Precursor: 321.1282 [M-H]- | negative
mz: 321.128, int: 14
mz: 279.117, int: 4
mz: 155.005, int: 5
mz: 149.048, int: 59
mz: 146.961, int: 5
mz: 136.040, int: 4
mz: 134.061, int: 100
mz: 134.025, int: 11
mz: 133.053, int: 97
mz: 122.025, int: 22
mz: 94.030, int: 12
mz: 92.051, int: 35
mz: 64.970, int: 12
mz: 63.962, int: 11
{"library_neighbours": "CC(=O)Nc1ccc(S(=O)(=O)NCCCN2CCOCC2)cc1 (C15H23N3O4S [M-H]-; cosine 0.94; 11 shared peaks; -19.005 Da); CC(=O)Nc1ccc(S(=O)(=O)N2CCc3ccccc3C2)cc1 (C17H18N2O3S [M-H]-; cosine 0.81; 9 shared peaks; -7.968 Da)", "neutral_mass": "322.1351", "candidate_formulas": "C16H22N2O3S (+1.1 ppm), C15H24ClFO4 (+2.4 ppm), C13H20F6O2 (-4.0 ppm); 23 CHNOPSFCl formulas within 5 ppm", "formula": "C16H22N2O3S", "rdbe": "7", "smiles": "CC(=O)Nc1ccc(S(=O)(=O)NCC2CC3CCC2C3)cc1", "instrument": "Orbitrap ID-X", "collision_energy": "NCE 60%"}
